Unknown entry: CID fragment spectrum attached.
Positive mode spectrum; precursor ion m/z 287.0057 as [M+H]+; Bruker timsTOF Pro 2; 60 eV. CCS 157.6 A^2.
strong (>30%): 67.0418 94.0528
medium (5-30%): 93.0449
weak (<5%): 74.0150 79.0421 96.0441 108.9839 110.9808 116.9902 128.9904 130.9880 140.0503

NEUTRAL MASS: 285.9979
FORMULA: C11H8ClFN2O2S
RDBE: 8
SMILES: O=S(=O)(Nc1ccncc1)c1c(F)cccc1Cl
